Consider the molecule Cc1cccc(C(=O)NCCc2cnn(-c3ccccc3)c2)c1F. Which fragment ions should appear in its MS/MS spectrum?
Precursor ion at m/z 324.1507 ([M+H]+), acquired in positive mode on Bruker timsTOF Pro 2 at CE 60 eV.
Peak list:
> 30 %	77.039 [C6H5+],109.045 [C7H6F+],137.040 [C8H6FO+]
5–30 %	83.029,104.050 [C7H6N+],115.055,127.055,130.065 [C9H8N+],143.072 [C10H9N+],144.080 [C10H10N+],155.061,171.093
